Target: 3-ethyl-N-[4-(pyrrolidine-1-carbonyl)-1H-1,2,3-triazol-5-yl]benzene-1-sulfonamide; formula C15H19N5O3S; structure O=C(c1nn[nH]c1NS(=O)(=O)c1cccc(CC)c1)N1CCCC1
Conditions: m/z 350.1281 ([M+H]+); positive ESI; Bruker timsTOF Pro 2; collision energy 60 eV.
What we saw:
major, 30-100%: 103.055 [C8H7+],77.040 [C6H5+],79.055 [C6H7+],105.071 [C8H9+] | moderate, 5-30%: 111.031 [C3H3N4O+],70.067 [C4H8N+] | minor, 0-5%: 91.056 [C7H7+],102.048
Ion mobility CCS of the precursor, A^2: 181.5
